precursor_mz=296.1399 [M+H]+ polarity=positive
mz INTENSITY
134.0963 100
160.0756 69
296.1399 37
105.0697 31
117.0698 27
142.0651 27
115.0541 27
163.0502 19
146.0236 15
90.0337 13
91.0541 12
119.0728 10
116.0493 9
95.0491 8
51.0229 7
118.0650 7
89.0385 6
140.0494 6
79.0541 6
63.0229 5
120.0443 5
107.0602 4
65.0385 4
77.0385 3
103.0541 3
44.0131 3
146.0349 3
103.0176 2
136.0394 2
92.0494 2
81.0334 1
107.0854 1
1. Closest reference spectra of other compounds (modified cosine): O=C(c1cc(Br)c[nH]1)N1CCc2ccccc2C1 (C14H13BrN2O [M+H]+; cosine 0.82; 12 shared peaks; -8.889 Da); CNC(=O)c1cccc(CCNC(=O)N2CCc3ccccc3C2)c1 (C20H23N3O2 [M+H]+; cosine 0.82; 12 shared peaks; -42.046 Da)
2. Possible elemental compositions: C11H23Cl2N5 (-1.4 ppm), C17H17N3O2 (+1.9 ppm), C9H21N5O4S (+4.1 ppm), C16H22ClNO2 (-4.3 ppm); 13 CHNOPSFCl formulas within 5 ppm
3. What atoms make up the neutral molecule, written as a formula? C17H17N3O2
4. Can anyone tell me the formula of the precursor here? C17H18N3O2+
5. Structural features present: amide, urea, benzene ring
6. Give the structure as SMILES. NC(=O)c1ccc(NC(=O)N2CCc3ccccc3C2)cc1
7. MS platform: Orbitrap ID-X, MSn scans merged into one pseudo-MS2
8. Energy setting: stepped or merged NCE 20/30/40/60
